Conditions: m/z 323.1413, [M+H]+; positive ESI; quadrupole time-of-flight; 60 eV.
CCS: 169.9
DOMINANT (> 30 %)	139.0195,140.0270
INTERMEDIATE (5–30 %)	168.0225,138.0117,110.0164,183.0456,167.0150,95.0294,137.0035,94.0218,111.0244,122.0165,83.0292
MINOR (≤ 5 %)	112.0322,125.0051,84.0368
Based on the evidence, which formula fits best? C16H19FN2O4. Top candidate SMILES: COc1ccc(F)c(C(=O)N2CCCC3C(=O)NCC32)c1OC.
